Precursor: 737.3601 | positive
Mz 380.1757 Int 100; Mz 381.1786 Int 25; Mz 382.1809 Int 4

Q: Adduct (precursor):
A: [2M+Na]+
Q: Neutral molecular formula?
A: C20H24FN3O2
Q: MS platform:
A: Bruker timsTOF Pro 2
Q: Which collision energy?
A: 40 eV
Q: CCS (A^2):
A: 266.7
